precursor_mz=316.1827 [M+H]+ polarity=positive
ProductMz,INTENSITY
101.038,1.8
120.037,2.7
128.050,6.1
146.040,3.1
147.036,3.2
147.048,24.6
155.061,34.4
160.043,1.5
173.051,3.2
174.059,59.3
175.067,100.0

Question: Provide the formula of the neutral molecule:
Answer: C18H22FN3O
Question: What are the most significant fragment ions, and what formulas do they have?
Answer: 175.067 C10H8FN2+, 174.059 C10H7FN2+, 155.061 C10H7N2+
Question: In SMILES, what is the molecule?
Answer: C1CCCC(N(C)C(=O)CNc2ccnc3cc(F)ccc23)C1
Question: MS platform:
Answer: Bruker timsTOF Pro 2
Question: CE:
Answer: 60 eV
Question: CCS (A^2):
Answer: 181.4
